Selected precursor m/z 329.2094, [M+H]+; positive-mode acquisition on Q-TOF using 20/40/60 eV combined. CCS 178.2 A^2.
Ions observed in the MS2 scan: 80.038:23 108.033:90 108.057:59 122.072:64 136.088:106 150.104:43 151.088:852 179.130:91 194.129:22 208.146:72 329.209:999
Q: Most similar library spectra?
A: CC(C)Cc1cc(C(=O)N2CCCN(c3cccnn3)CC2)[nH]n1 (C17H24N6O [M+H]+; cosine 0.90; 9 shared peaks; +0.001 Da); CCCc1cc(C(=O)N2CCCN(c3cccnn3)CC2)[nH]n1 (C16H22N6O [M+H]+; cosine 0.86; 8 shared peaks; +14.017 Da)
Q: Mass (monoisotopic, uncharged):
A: 328.2012
Q: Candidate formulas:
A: C17H24N6O (+2.9 ppm), C12H30FN4O3P (-5.6 ppm), C11H29ClN6O3 (+9.6 ppm); 24 CHNOPSFCl formulas within 10 ppm
Q: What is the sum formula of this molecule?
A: C17H24N6O
Q: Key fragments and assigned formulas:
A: 208.146 C11H18N3O+; 179.130 C9H15N4+; 151.088 C8H11N2O+; 150.104 C8H12N3+; 136.088 C7H10N3+; 122.072 C6H8N3+; 108.057 C5H6N3+
Q: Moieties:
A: amide, pyrazole, pyrimidine
Q: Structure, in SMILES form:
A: CC(C)Cc1cc(C(=O)N2CCCN(c3ncccn3)CC2)[nH]n1
